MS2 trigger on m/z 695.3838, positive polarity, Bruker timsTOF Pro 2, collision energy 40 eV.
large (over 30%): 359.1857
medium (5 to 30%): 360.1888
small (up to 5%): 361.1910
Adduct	[2M+Na]+
Formula	C17H25FN4O2
Fragments	359.1857 C17H25FN4NaO2+
